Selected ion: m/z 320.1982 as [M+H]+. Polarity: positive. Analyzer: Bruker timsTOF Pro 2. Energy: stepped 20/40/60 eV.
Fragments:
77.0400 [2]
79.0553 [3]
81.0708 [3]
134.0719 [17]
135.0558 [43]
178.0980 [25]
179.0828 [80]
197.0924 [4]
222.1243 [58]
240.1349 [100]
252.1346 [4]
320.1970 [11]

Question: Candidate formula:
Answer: C17H25N3O3
Question: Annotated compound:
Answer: rac-5-[(5R,7S)-5,7-dimethyl-1H,4H,5H,7H-pyrano[3,4-c]pyrazole-3-carbonyl]-8-oxa-5-azaspiro[3.6]decane
Question: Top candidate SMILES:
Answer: CC1Cc2c(C(=O)N3CCOCCC34CCC4)n[nH]c2C(C)O1
